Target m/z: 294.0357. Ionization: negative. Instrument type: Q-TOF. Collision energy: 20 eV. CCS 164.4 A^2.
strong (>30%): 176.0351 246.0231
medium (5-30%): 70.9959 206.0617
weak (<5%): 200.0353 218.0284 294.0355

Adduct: [M-H]-
Formula: C12H10FN3O3S
Smiles: C(=O)(OC)c1ccc(F)c(NC(=O)c2snnc2C)c1
